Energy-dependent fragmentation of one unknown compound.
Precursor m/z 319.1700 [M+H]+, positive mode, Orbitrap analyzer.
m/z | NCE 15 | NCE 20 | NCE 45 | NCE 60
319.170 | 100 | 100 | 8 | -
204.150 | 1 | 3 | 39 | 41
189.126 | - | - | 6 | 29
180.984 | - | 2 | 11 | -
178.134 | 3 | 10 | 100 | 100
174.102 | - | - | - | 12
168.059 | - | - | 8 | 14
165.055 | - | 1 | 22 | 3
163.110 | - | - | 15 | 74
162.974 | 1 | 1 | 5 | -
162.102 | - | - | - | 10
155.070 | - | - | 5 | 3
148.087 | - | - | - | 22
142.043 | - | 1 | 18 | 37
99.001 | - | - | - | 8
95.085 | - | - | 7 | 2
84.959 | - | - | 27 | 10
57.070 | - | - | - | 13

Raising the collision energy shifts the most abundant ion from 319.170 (C15H23N6S+) to 178.134 (C10H16N3+).
1. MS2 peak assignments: 204.150 C12H18N3+, 189.126 C11H15N3+, 178.134 C10H16N3+, 174.102 C10H12N3+, 168.059 C7H10N3S+, 163.110 C9H13N3+, 162.102 C9H12N3+, 148.087 C8H10N3+
2. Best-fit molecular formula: C15H22N6S
3. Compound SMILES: Cc1nnc(N2CCN(c3ccc(C(C)(C)C)nn3)CC2)s1
